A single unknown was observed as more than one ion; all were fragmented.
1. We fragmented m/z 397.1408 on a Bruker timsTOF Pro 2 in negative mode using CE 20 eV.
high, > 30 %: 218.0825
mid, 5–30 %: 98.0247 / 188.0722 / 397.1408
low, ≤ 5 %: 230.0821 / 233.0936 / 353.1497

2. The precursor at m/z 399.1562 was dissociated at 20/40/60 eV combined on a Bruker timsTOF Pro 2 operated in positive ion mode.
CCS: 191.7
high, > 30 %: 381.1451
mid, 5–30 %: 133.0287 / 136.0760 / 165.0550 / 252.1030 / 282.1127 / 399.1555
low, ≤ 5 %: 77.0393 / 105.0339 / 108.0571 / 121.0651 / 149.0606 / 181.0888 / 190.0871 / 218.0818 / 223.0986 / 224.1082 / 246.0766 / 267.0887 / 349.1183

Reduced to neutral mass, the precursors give 398.1481 from 397.1408 as [M-H]-; 398.1489 from 399.1562 as [M+H]+.
FORMULA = C21H22N2O6
FRAGMENTS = from the [M-H]- precursor, 218.0825 C12H12NO3-, 188.0722 C11H10NO2-, 98.0247 C4H4NO2-
SMILES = c1cc(N2CC(C(=O)NCc3ccc(OC)c(C(=O)O)c3)CC2=O)ccc1OC
